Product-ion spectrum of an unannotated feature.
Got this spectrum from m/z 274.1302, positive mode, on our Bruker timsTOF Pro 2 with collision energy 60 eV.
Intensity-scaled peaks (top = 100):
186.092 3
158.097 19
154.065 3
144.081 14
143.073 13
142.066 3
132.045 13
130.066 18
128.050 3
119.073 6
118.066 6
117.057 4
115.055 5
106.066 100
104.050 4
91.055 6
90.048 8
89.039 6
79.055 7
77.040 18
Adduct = [M+H]+
Neutral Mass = 273.1226
Fragments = 158.097 C11H12N+, 144.081 C10H10N+, 143.073 C10H9N+, 132.045 C8H6NO+, 130.066 C9H8N+, 106.066 C7H8N+, 90.048 C7H6+, 77.040 C6H5+
Formula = C13H15N5O2
Rdbe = 9
Groups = amide, alcohol, benzene ring
Smiles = O=C(Nc1ccc(Cc2nnn[nH]2)cc1)C1(O)CCC1
Name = 1-hydroxy-N-{4-[(1H-1,2,3,4-tetrazol-5-yl)methyl]phenyl}cyclobutane-1-carboxamide
